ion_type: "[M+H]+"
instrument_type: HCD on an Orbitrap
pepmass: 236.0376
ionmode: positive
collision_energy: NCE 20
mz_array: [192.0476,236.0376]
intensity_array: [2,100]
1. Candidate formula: C11H9NO3S
2. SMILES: COc1ccc(-c2ncc(C(=O)O)s2)cc1
